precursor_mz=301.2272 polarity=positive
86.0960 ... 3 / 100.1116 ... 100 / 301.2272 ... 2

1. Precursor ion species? [M+H]+
2. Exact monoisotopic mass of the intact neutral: 300.2202
3. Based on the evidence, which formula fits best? C19H28N2O
4. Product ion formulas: 100.1116 C6H14N+, 86.0960 C5H12N+
5. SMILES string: CC(C(=O)Nc1c2c(cc3c1CCC3)CCC2)N(CC)CC
6. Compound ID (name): 2-(diethylamino)-N-(1,2,3,5,6,7-hexahydro-s-indacen-4-yl)propanamide
7. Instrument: Orbitrap ID-X
8. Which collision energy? NCE 30%
